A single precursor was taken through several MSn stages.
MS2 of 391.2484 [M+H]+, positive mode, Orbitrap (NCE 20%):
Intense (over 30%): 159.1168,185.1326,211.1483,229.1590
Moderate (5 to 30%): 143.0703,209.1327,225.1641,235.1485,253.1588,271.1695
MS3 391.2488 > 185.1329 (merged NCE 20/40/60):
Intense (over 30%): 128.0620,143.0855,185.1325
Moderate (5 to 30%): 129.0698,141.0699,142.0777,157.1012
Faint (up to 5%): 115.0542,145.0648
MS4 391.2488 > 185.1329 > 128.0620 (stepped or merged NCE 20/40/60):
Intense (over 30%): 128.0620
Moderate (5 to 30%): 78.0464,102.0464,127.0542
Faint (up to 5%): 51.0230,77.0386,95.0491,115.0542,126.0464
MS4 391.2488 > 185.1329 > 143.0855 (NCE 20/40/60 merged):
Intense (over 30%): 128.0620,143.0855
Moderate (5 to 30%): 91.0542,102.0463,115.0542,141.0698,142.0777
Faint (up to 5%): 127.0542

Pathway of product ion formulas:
C23H35O5+ -(C9H18O5)-> C14H17+ -(C4H9)-> C10H8+
C23H35O5+ -(C9H18O5)-> C14H17+ -(C3H6)-> C11H11+
- Formula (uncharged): C23H34O5
- npclassifier: Polyketides; Cyclic polyketides
- Identify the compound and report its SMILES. CCC(C)C(=O)OC1CCC=C2C=CC(C)C(CCC3CC(O)CC(=O)O3)C21
- What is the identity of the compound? Mevastatin
